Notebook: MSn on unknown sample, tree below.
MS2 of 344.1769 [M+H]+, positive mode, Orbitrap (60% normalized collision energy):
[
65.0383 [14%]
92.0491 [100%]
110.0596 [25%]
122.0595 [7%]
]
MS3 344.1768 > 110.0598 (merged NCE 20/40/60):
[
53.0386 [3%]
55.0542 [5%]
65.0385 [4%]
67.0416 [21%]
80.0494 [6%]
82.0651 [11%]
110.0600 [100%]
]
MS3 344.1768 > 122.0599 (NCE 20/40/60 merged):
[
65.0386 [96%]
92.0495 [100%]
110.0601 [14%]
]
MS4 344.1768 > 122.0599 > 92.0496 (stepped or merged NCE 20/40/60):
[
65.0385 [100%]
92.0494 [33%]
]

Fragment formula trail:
C19H23FN3O2+ -(C13H15FN2O)-> C6H8NO+
C19H23FN3O2+ -(C12H15FN2O)-> C7H8NO+ -(CH2O)-> C6H6N+
Formula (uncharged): C19H22FN3O2. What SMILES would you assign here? COc1cc(C)cnc1C(=O)N1CCN(c2cccc(F)c2)CC1C.
